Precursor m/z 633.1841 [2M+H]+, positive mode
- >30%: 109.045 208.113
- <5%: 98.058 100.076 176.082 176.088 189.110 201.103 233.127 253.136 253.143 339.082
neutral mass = 316.0893
formula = C13H17FN2O4S
fragments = 109.045 C7H6F+, 100.076 C5H10NO+
rdbe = 6
smiles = COC1CC(C(N)=O)N(S(=O)(=O)Cc2ccc(F)cc2)C1
name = (2S,4S)-1-[(4-fluorophenyl)methanesulfonyl]-4-methoxypyrrolidine-2-carboxamide
instrument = Bruker timsTOF Pro 2
collision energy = 60 eV
ccs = 233.5
